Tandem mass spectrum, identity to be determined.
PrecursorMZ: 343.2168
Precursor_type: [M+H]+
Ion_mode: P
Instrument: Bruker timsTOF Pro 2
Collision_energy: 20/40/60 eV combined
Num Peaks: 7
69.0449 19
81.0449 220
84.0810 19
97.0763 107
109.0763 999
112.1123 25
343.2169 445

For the [M+H]+ case the neutral comes to 343.2168 - 1.0073 = 342.2095 Da.
Taking C16H30N4O2S from the 27 candidates at 10 ppm (+1.7 ppm error, RDBE 4).
Product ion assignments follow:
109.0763 C6H9N2+, loss of C10H22N2O2S
97.0763 C5H9N2+, loss of C11H22N2O2S
81.0449 C4H5N2+, loss of C12H26N2O2S
Fragment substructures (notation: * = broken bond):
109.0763 *Cc1nccn1CC
97.0763 *c1nccn1CC
The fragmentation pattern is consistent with CCC1CN(S(=O)(=O)C(C)C)CCC1NCc1nccn1CC, formula C16H30N4O2S.
